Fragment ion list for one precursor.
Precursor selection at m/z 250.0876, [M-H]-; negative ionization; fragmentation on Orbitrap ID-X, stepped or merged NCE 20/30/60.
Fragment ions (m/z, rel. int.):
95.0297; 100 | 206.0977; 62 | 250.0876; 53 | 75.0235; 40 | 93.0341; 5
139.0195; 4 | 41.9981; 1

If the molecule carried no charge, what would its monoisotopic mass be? 251.0958
Formula, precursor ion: C13H13FNO3-
Note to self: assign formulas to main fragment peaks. 206.0977 C12H13FNO-, 95.0297 C6H4F-, 75.0235 C6H3-
Best-fit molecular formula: C13H14FNO3
Deduced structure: O=C(O)C1CCCN(C(=O)c2ccccc2F)C1
